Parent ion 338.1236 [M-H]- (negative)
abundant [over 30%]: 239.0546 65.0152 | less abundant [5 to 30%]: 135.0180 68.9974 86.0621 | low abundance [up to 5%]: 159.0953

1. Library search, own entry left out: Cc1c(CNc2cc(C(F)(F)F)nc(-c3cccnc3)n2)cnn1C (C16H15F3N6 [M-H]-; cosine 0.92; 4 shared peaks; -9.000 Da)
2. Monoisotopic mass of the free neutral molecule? 339.1307
3. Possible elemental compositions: C15H16F3N5O (+0.5 ppm), C17H25NO2S2 (-5.3 ppm), C12H25N3O4S2 (+6.6 ppm), C15H22ClN5S (+7.2 ppm); 50 CHNOPSFCl formulas within 10 ppm
4. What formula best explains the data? C15H16F3N5O
5. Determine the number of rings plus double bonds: 9
6. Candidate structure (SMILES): CN(C)C(=O)CCNc1cc(C(F)(F)F)nc(-c2cccnc2)n1
7. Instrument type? Bruker timsTOF Pro 2
8. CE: 60 eV
9. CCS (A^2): 176.0
